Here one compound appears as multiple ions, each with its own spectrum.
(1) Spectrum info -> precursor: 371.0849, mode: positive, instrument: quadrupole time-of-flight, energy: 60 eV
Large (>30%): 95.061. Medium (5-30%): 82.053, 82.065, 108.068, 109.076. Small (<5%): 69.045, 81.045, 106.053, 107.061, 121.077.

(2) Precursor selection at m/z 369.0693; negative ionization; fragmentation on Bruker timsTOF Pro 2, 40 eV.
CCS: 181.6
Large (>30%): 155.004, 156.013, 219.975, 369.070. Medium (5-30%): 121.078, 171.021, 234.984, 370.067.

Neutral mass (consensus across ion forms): 370.0776 from 371.0849 as [M+H]+, 370.0766 from 369.0693 as [M-H]-
1. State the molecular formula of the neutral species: C14H18N4O4S2
2. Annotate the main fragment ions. from the [M-H]- precursor, 219.975 C6H6NO4S2-, 156.013 C6H6NO2S-, 121.078 C7H9N2-
3. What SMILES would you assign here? NS(=O)(=O)c1cccc(S(=O)(=O)N2CCC(c3ncc[nH]3)CC2)c1
